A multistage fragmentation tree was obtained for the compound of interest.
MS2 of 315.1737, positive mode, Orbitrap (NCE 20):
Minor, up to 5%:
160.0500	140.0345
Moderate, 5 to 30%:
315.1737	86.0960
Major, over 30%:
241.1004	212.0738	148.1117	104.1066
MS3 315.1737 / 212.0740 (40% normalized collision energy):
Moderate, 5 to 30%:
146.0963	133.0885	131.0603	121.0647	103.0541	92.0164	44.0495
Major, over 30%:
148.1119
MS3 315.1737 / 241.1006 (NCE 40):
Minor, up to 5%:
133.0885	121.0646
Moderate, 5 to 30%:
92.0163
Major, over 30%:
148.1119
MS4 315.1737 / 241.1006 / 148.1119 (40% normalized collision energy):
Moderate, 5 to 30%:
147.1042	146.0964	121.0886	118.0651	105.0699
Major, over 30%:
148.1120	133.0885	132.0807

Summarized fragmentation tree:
C15H27N2O3S+, minus C5H13NO gives C10H14NO2S+
C15H27N2O3S+, minus C4H10O gives C11H17N2O2S+, minus CH3NO2S gives C10H14N+
ADDUCT: [M+H]+
FORMULA: C15H26N2O3S
SMILES: CC(NCCC(C)(C)O)c1ccc(S(=O)(=O)N(C)C)cc1
NAME: 4-{1-[(3-hydroxy-3-methylbutyl)amino]ethyl}-N,N-dimethylbenzene-1-sulfonamide
